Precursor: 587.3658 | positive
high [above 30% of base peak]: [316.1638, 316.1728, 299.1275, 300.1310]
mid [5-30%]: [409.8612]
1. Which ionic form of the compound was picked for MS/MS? [2M+H]+
2. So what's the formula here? C17H24FNO2
3. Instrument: Bruker timsTOF Pro 2
4. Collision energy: 20 eV
5. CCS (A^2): 239.0
